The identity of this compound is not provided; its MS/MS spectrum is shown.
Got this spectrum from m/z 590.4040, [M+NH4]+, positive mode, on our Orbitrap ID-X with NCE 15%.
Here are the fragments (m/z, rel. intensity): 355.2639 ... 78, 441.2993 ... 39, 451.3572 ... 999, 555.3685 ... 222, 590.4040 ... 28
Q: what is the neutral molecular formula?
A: C34H52O7
Q: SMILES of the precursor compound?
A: C=C(CCC(C)C1CCC2(C)C3=C(CC(O)C12C)C1(C)CCC(OC(=O)CC(=O)O)C(C)(C)C1CC3)C(C)C(=O)O
Q: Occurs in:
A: Piptoporus betulinus
